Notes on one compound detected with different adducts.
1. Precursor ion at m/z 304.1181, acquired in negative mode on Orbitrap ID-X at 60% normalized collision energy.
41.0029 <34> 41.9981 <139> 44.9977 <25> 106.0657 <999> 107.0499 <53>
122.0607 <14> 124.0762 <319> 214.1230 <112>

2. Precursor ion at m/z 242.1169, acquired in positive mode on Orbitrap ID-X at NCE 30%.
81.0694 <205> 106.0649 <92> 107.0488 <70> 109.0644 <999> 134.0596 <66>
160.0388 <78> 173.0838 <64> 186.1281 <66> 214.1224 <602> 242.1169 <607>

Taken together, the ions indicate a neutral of 259.1199 from 304.1181 as [M+HCOO]-, 259.1202 from 242.1169 as [M+H-H2O]+.
{"formula": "C15H17NO3", "fragments": "from the [M+H-H2O]+ precursor, 214.1224 C14H16NO+; 160.0388 C9H6NO2+; 109.0644 C7H9O+; 106.0649 C7H8N+; 81.0694 C6H9+", "smiles": "Cc1ccc(NC(=O)C2C3CCCC32)cc1C(=O)O"}
